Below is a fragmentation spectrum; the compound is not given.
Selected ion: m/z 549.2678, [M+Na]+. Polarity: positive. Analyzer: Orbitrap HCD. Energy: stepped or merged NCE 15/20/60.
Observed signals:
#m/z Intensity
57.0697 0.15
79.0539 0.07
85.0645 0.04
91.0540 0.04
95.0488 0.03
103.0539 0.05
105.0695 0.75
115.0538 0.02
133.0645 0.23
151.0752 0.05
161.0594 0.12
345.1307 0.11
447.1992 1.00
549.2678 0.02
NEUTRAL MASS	526.2778
PRECURSOR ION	C27H42NaO10+
FRAGMENTS	447.1992 C22H32NaO8+, 133.0645 C9H9O+, 105.0695 C8H9+
DIAGNOSTIC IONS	57.0697 = butyl cation
FORMULA	C27H42O10
RDBE	7
CLASS	Tetracarboxylic acids and derivatives
GROUPS	ester, alcohol
SMILES	CC(=O)OC1CC2C(COC(=O)CC(C)C)=COC(OC(=O)CC(C)C)C2C1(O)COC(=O)CC(C)C
